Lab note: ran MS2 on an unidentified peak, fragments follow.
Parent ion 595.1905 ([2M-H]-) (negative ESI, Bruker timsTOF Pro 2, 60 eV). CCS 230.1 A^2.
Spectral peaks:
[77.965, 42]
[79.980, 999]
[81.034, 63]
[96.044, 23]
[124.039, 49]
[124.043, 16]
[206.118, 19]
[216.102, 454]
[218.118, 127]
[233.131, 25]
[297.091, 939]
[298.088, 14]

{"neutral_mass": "298.0987", "precursor_ion": "C26H35N4O8S2-", "fragments": "297.091 C13H17N2O4S-; 218.118 C13H16NO2-; 124.039 C6H6NO2-; 81.034 C5H5O-; 79.980 H2NO2S-", "formula": "C13H18N2O4S", "rdbe": "6", "groups": "amide; sulfonamide; furan", "smiles": "Cc1oc(S(N)(=O)=O)cc1C(=O)NCC1CC=CCC1", "name": "N-[(cyclohex-3-en-1-yl)methyl]-2-methyl-5-sulfamoylfuran-3-carboxamide"}
